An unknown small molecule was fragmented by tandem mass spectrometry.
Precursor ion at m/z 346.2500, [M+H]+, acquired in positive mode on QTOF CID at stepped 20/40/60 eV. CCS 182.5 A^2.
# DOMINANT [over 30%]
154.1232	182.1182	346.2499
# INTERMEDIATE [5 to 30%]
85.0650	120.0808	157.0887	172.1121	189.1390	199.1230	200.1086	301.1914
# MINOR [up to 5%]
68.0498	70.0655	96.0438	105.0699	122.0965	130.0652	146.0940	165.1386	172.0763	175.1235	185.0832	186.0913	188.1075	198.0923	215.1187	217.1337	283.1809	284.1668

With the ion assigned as [M+H]+, the free molecule has mass 346.2500 - 1.0073 = 345.2427.
Q: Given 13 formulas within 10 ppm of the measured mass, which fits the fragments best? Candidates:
C17H32FN3O3 -0.1 ppm, 79%
C18H36NO3P -1.6 ppm, 73%
C20H31N3O2 +3.2 ppm, 98%
In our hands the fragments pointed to C20H31N3O2: +3.2 ppm, RDBE 7.
Main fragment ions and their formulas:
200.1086 C13H14NO+, loss of C7H18N2O
199.1230 C13H15N2+, loss of C7H17NO2
189.1390 C12H17N2+, loss of C8H15NO2
182.1182 C10H16NO2+, loss of C10H16N2
154.1232 C9H16NO+, loss of C11H16N2O
Pieces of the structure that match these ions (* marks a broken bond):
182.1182 *C(=O)C1CCCN1C(=O)C(C)(C)C
154.1232 *C1CCCN1C(=O)C(C)(C)C
Thus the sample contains N-{3-[(dimethylamino)methyl]-5-methylphenyl}-1-(2,2-dimethylpropanoyl)pyrrolidine-2-carboxamide (C20H31N3O2), drawn as Cc1cc(CN(C)C)cc(NC(=O)C2CCCN2C(=O)C(C)(C)C)c1.
